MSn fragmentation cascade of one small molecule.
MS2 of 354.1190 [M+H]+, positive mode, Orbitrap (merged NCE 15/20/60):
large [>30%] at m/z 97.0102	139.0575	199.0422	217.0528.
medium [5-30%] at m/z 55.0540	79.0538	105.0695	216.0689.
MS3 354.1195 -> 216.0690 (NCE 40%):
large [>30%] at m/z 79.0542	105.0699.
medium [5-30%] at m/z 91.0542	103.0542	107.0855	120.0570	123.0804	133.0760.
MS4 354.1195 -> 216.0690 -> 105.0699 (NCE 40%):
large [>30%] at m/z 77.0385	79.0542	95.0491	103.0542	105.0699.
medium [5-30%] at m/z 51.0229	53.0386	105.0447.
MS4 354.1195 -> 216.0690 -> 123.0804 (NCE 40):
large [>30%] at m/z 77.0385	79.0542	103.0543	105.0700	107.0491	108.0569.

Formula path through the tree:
C17H24NO3S2+ -(C8H10S)-> C9H14NO3S+ -(CH5NO3S)-> C8H9+
C17H24NO3S2+ -(C8H10S)-> C9H14NO3S+ -(CH3NO2S)-> C8H11O+
1. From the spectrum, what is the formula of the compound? C17H23NO3S2
2. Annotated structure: c1c(C)c(C)cc(S(=O)(=O)NCC(C)(C)c2ccsc2)c1OC
